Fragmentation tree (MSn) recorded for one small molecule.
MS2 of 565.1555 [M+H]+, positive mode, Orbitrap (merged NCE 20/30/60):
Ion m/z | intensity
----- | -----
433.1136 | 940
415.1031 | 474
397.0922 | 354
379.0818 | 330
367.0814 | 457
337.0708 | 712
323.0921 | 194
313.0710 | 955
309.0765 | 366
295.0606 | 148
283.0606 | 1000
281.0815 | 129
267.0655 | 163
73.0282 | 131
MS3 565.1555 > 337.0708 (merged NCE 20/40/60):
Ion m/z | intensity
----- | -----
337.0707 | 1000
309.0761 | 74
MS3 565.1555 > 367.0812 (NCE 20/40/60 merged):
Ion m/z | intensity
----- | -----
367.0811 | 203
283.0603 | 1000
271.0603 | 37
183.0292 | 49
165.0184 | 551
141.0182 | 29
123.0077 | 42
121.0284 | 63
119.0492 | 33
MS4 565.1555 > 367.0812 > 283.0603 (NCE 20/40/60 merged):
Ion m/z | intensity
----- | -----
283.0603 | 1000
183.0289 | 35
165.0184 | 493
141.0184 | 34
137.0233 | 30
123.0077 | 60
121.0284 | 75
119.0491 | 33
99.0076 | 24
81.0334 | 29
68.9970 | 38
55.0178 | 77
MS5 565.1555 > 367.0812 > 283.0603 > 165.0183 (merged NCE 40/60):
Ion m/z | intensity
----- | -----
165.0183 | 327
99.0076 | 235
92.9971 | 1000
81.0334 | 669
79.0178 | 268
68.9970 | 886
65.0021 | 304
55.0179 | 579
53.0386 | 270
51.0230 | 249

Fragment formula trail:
C26H29O14+ -(C7H16O8)-> C19H13O6+
C26H29O14+ -(C6H14O7)-> C20H15O7+ -(C4H4O2)-> C16H11O5+
- Which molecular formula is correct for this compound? C26H28O14
- Likely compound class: Phenylpropanoids and polyketides > Flavonoids > Flavonoid glycosides
- Tentative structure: O=c1cc(-c2ccc(O)cc2)oc2cc(O)c(C3OC(CO)C(O)C(O)C3OC3OCC(O)C(O)C3O)c(O)c12
- Which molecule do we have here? Isovitexin 2''-O-arabinoside
